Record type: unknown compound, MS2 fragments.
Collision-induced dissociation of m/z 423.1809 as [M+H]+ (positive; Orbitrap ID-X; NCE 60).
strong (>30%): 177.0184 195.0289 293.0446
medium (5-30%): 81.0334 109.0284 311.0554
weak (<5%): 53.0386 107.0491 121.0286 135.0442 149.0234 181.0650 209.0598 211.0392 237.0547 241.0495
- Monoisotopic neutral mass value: 422.1729
- What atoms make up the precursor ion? C25H27O6+
- Propose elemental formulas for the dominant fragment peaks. 311.0554 C17H11O6+; 293.0446 C17H9O5+; 109.0284 C6H5O2+
- Calculated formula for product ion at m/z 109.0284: C6H5O2+
- Molecular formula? C25H26O6
- Assigned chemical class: Isoflavonoids / Isoflavans
- Does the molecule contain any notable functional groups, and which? phenol, benzene ring, prenyl
- Assigned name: 8-prenylluteone
- Output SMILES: CC(C)=CCc1c(O)c(CC=C(C)C)c2occ(-c3ccc(O)cc3O)c(=O)c2c1O
- Known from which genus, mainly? Erythrina
